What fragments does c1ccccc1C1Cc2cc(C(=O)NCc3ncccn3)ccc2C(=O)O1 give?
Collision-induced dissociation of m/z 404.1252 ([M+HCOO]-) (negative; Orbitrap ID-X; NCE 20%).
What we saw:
S (>30%): m/z 44.998 [CHO2-]
M (5-30%): m/z 113.035,271.108,358.120 [C21H16N3O3-]
W (<5%): m/z 155.046,299.103
